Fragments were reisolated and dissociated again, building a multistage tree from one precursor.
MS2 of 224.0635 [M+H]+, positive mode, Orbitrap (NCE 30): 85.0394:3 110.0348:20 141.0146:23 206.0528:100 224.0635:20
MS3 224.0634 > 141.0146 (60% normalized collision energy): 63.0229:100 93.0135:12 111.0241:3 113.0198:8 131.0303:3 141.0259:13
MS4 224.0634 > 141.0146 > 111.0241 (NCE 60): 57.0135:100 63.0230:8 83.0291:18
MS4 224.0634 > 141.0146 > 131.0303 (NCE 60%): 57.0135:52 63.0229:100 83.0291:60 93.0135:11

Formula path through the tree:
C10H8F2N3O+ -(C3H5N3)-> C7H3F2O+
Molecular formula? C10H7F2N3O. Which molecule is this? CRAC intermediate 1. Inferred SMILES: O=C(Nc1ccn[nH]1)c1c(F)cccc1F.
